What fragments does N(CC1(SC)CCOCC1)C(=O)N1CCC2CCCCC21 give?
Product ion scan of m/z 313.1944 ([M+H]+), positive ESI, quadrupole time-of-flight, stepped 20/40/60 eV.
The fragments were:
**INTENSE, above 30% of base peak** 109.102 [C8H13+], 152.108 [C9H14NO+], 265.192 [C15H25N2O2+], 313.195 [C16H29N2O2S+]
**MODERATE, 5-30%** 81.071 [C6H9+], 97.066 [C6H9O+], 107.086 [C8H11+], 124.113 [C8H14N+], 145.069 [C7H13OS+], 169.134 [C9H17N2O+]
**FAINT, below 5%** 79.055 [C6H7+], 126.128 [C8H16N+]
CCS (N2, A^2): 177.7
